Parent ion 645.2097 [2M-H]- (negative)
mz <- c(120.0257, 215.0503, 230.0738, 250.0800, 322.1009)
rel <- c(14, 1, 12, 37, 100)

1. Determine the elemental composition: C15H15F2N3O3
2. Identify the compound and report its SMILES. Cn1cc(C(=O)N(CCC(=O)O)Cc2cccc(F)c2F)cn1
3. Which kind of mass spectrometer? Bruker timsTOF Pro 2
4. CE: 20/40/60 eV combined
5. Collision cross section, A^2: 234.7
